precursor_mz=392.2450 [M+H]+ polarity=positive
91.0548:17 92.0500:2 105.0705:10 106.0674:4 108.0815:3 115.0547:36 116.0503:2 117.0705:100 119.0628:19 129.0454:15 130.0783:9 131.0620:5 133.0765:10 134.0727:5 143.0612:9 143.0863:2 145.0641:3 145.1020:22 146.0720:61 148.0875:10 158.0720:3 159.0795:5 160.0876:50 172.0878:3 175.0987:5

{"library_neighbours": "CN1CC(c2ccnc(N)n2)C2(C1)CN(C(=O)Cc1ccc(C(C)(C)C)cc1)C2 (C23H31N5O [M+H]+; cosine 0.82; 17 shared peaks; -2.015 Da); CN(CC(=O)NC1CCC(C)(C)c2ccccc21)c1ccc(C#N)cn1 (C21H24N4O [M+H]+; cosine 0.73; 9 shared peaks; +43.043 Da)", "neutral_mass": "391.2372", "formula": "C23H29N5O", "precursor_ion": "C23H30N5O+", "fragments": "160.0876 C9H10N3+, 146.0720 C8H8N3+, 117.0705 C9H9+", "smiles": "Cc1ccccc1C1(C(=O)N2CC3(CN(C)CC3c3ccnc(N)n3)C2)CCC1", "instrument": "Bruker timsTOF Pro 2", "collision_energy": "60 eV", "ccs": "197.5"}
